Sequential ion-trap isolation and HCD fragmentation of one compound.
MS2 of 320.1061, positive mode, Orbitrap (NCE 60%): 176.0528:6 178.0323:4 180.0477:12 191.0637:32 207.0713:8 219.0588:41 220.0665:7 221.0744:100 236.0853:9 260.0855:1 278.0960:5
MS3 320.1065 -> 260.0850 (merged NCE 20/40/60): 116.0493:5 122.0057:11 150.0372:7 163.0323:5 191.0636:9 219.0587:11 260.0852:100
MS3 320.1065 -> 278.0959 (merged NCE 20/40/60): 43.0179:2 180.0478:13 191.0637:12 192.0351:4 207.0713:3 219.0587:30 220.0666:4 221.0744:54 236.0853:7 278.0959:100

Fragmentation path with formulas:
C15H18N3O3S+ -(C2H4O2)-> C13H14N3OS+
C15H18N3O3S+ -(C2H2O)-> C13H16N3O2S+
ADDUCT: [M+H]+
FORMULA: C15H17N3O3S
SMILES: CC(=O)N(C(C)=O)n1c(C)nc2sc3c(c2c1=O)CCCC3
